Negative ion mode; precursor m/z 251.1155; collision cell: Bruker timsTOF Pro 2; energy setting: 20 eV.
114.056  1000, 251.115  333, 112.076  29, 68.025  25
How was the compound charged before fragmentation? [M-H]-. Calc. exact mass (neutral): 252.1222. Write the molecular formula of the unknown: C11H16N4O3. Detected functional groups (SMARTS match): carboxylic acid, amide, pyrrolidine. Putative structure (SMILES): O=C(O)C1CCCN1C(=O)CCCn1cncn1.
